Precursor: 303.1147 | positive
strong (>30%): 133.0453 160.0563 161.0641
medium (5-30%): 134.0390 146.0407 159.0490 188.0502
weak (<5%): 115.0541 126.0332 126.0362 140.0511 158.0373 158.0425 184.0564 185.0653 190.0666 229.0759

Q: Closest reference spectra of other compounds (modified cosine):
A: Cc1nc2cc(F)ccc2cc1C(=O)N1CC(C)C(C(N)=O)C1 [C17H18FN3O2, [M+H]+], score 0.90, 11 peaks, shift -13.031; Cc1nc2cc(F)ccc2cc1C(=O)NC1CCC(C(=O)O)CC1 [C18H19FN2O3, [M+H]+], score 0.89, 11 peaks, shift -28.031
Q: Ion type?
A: [M+H]+
Q: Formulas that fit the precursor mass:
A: C13H16F2N2O4 (-1.3 ppm), C16H15FN2O3 (+2.5 ppm), C14H12F2N6 (-5.7 ppm), C11H15F5N2O2 (+6.8 ppm), C14H15ClN6 (+9.1 ppm); 50 CHNOPSFCl formulas within 10 ppm
Q: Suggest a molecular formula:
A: C16H15FN2O3
Q: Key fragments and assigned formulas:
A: 188.0502 C11H7FNO+; 161.0641 C10H8FN+; 160.0563 C10H7FN+; 159.0490 C10H6FN+; 146.0407 C9H5FN+
Q: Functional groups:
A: carboxylic acid, amide, benzene ring, pyridine, aryl fluoride
Q: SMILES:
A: Cc1nc2cc(F)ccc2cc1C(=O)NC1(C(=O)O)CCC1
Q: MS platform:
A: Bruker timsTOF Pro 2
Q: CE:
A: 60 eV
Q: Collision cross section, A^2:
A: 170.9
